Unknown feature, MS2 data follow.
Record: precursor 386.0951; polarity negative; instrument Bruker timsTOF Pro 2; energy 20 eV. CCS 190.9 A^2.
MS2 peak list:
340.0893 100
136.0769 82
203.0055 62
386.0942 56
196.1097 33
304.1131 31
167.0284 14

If [M+HCOO]- is correct, the neutral compound is 386.0951 - 44.9982 = 341.0969 Da.
Filtering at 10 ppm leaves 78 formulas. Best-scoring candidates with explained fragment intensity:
C13H14ClF2N7 +0.5 ppm, 100%
C8H20ClN9S2 -0.8 ppm, 100%
C15H20ClN3O2S +1.2 ppm, 100%
In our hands C15H20ClN3O2S and C13H14ClF2N7 covered the product ions equally; we went with C15H20ClN3O2S (+1.2 ppm, RDBE 7).
Explained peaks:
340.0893 C15H19ClN3O2S-, loss of formic acid from the adduct (CH2O2)
304.1131 C15H18N3O2S-, loss of CH3ClO2
203.0055 C7H8ClN2OS-, loss of C9H13NO3
196.1097 C9H14N3O2-, loss of C7H7ClO2S
167.0284 C7H7N2OS-, loss of C9H14ClNO3
136.0769 C8H10NO-, loss of C8H11ClN2O3S
Verdict: O=C1CC2(NC(=O)NCCc3ccc(Cl)s3)CCCCC2N1 (formula C15H20ClN3O2S).
